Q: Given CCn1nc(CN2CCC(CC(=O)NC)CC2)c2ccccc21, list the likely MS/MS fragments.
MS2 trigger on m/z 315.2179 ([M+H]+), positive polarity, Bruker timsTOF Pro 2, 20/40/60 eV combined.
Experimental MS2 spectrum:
  (77.0401 | 5)
  (104.0507 | 7)
  (131.0616 | 56)
  (159.0930 | 100)
  (315.2186 | 17)
CCS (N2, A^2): 178.1
